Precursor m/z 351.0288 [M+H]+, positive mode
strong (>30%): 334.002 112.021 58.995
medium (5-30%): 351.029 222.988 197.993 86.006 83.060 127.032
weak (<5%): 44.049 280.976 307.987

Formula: C12H10ClF3N4OS
Precursor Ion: C12H11ClF3N4OS+
Fragments: 334.002 C12H8ClF3N3OS+, 222.988 C7H3ClF3N2O+, 127.032 C5H7N2S+, 112.021 C5H6NS+, 86.006 C3H4NS+
Smiles: FC(F)(F)c1cc(NC(=O)c2cnc(C(C)N)s2)ncc1Cl
Instrument: Orbitrap ID-X, MSn scans merged into one pseudo-MS2
Collision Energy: NCE 15/20/40/60 merged
